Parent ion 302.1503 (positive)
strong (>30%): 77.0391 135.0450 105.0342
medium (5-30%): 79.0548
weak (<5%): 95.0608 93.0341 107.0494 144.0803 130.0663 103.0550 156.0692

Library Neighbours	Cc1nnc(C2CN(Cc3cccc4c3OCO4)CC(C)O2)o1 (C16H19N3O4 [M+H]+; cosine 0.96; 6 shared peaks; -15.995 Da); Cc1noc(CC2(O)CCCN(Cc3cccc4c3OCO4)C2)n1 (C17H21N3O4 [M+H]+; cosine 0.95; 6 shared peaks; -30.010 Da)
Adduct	[M+H]+
Formula	C16H19N3O3
Fragments	135.0450 C8H7O2+, 105.0342 C7H5O+, 79.0548 C6H7+, 77.0391 C6H5+
Diagnostic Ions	77.0391 = phenyl
Smiles	Cn1nccc1C1OCCC1NCc1cccc2c1OCO2
Instrument	Bruker timsTOF Pro 2
Collision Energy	60 eV
Ccs	170.2
